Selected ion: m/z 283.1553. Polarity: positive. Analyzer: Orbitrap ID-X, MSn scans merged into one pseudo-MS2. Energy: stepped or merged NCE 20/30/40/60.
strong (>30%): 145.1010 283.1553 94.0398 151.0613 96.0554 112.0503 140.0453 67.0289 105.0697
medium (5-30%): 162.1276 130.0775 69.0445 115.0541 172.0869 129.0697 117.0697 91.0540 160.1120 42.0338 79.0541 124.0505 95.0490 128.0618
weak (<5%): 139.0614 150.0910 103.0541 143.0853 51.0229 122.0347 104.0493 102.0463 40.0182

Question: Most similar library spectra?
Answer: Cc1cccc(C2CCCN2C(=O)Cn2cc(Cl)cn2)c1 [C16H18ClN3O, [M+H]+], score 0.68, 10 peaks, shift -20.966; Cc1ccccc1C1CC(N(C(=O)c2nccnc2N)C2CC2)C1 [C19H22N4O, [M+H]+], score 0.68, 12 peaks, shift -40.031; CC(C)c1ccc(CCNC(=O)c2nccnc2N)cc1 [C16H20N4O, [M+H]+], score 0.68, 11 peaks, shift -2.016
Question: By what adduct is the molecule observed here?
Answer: [M+H]+
Question: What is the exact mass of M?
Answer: 282.1481
Question: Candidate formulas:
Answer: C16H18N4O (-0.1 ppm), C12H23FO6 (+0.6 ppm), C8H20ClFN8 (-1.2 ppm), C16H26S2 (+1.5 ppm); 9 CHNOPSFCl formulas within 5 ppm
Question: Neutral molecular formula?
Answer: C16H18N4O
Question: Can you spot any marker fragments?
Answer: 91.0540 = benzyl/tropylium
Question: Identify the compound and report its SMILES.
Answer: c1cnc(C(=O)N2CCC(c3ccccc3C)C2)c(N)n1
